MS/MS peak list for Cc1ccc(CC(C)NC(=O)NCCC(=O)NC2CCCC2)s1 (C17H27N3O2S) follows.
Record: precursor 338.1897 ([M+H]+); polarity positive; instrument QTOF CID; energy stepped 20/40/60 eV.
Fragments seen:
72.0450:4 86.0970:13 111.0269:8 115.0509:5 128.1076:3 139.0583:13 139.1234:2 140.1077:14 156.0847:5 157.1344:100 183.1134:15 253.1011:3
CCS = 183.9
